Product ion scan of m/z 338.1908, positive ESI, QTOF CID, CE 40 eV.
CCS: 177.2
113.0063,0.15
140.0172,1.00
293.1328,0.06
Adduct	[M+H]+
Formula	C17H27N3O2S
Groups	amide; tertiary amine; morpholine; thiophene
Smiles	CN(C)CC1COC2(CCCC2)CN1Cc1cc(C(N)=O)cs1
Name	5-({8-[(dimethylamino)methyl]-6-oxa-9-azaspiro[4.5]decan-9-yl}methyl)thiophene-3-carboxamide
